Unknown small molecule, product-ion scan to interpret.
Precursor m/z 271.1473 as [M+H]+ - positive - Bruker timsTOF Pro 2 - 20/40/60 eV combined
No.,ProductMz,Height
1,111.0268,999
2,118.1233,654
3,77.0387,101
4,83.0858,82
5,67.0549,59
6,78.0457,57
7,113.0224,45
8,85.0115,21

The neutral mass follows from [M+H]+ as 271.1473 - 1.0073 = 270.1400 Da.
For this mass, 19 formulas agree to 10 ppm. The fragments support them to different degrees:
C13H22N2O2S -0.6 ppm, 98%
C11H16F2N6 -1.6 ppm, 47%
C10H20F2N2O4 +3.4 ppm, 87%
C13H19FN2O3 +7.6 ppm, 49%
C9H18N8S +9.3 ppm, 98%
Equal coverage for C13H22N2O2S and C9H18N8S in the MS/MS; the formula we report is C13H22N2O2S (-0.6 ppm, RDBE 4).
Fragment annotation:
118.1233 C6H16NO+, loss of C7H7NOS
111.0268 C6H7S+, loss of C7H16N2O2
83.0858 C6H11+, loss of C7H12N2O2S
67.0549 C5H7+, loss of C8H16N2O2S
The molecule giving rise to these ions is CC(C)CC(CO)NC(=O)NCc1sccc1C (C13H22N2O2S).
Similar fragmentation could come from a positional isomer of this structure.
